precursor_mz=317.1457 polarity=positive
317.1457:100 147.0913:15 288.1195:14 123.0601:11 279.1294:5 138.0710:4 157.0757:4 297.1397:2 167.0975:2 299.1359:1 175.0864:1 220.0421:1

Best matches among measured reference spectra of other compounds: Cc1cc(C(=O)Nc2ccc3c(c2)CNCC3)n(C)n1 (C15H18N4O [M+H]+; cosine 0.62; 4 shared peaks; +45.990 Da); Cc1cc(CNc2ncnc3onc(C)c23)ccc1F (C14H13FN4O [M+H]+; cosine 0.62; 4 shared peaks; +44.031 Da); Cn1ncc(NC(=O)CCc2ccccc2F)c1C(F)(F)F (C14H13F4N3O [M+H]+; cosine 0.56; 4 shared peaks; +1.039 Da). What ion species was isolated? [M+H]+. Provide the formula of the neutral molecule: C18H18F2N2O. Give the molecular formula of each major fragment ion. 288.1195 C17H16F2NO+; 279.1294 C18H16FN2+; 157.0757 C10H9N2+; 147.0913 C9H11N2+; 138.0710 C8H9FN+; 123.0601 C8H8F+. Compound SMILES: Fc1c(NC(=O)C(C)c2ccccc2F)ccc2c1CCNC2. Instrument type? Orbitrap ID-X. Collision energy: NCE 20.
